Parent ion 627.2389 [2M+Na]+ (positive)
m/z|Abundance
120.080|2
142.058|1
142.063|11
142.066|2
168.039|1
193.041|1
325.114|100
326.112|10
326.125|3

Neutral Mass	302.1242
Formula	C14H17F3N2O2
Precursor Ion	C28H34F6N4NaO4+
Fragments	142.063 C8H9NNa+
Smiles	Fc1cc(F)ccc1C(C)NC(=O)N1CC(F)CC1CO
Instrument	Bruker timsTOF Pro 2
Collision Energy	60 eV
Ccs	229.6
